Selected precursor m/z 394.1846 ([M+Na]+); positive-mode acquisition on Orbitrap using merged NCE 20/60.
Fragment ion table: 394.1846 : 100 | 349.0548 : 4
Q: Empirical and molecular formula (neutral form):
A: C19H25N5O3
Q: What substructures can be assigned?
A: amide; morpholine; pyrazole; pyrimidine
Q: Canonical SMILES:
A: Cc1cc(C)n(-c2nc3c(c(=O)n2CC(=O)N2CCOCC2)CCCC3)n1
